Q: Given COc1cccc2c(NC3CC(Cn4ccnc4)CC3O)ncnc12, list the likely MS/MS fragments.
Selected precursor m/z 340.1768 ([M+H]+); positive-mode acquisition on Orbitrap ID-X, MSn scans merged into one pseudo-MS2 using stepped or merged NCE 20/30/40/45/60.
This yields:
m_z=52.031; int=0.09; annotation=C4H4+ / m_z=69.045; int=0.07; annotation=C3H5N2+ / m_z=79.042; int=0.09; annotation=C5H5N+ / m_z=79.054; int=0.12; annotation=C6H7+ / m_z=96.081; int=0.06; annotation=C6H10N+ / m_z=106.053; int=0.07; annotation=C6H6N2+ / m_z=107.037; int=0.06 / m_z=133.063; int=0.08; annotation=C7H7N3+ / m_z=134.047; int=0.32 / m_z=145.040; int=0.17; annotation=C8H5N2O+ / m_z=159.055; int=0.06; annotation=C9H7N2O+ / m_z=161.058; int=0.63; annotation=C8H7N3O+ / m_z=173.058; int=0.13; annotation=C9H7N3O+ / m_z=174.066; int=0.09; annotation=C9H8N3O+ / m_z=176.082; int=1.00; annotation=C9H10N3O+ / m_z=186.066; int=0.06; annotation=C10H8N3O+ / m_z=188.082; int=0.33; annotation=C10H10N3O+ / m_z=254.129; int=0.35; annotation=C15H16N3O+ / m_z=272.140; int=0.85; annotation=C15H18N3O2+ / m_z=340.177; int=0.72; annotation=C18H22N5O2+
